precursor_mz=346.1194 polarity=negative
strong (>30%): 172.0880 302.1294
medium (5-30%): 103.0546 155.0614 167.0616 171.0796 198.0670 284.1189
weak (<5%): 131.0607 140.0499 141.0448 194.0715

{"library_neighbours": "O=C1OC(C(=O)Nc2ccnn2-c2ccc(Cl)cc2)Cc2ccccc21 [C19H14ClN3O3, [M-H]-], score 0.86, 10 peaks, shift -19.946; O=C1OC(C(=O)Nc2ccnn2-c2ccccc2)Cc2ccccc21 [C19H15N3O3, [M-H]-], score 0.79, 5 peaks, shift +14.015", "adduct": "[M-H]-", "candidate_formulas": "C20H17N3O3 (-0.9 ppm), C18H16F3N3O (+6.1 ppm), C8H14F5N9O (+7.3 ppm), C14H19F2N3O5 (-7.5 ppm), C10H20F3N5O3S (+8.0 ppm); 76 CHNOPSFCl formulas within 10 ppm", "formula": "C20H17N3O3", "smiles": "Cc1ccccc1-n1nccc1NC(=O)C1Cc2ccccc2C(=O)O1", "instrument": "Bruker timsTOF Pro 2", "collision_energy": "40 eV", "ccs": "176.2"}
